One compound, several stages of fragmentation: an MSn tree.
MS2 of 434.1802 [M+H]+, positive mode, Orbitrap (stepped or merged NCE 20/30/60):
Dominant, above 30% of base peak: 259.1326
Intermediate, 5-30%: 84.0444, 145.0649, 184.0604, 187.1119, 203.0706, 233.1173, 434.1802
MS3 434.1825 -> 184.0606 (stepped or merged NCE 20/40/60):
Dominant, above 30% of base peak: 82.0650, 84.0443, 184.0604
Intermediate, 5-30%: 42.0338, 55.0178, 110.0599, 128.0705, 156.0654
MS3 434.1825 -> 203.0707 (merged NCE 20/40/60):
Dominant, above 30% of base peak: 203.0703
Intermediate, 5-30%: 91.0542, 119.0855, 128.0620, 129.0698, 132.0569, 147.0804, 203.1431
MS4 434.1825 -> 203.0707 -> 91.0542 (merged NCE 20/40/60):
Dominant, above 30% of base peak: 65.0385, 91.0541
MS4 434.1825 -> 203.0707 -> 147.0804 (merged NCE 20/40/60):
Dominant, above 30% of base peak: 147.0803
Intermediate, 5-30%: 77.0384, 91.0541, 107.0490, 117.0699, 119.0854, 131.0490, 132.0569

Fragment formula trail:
C22H28NO8+ -(C14H18O4)-> C8H10NO4+
C22H28NO8+ -(C10H17NO5)-> C12H11O3+ -(C2O2)-> C10H11O+
Question: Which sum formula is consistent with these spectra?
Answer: C22H27NO8
Question: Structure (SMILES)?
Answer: CCCCc1cc(=O)oc2c(C)c(OC(C)C(=O)NC(CCC(=O)O)C(=O)O)ccc12
Question: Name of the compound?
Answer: EiM07-16994
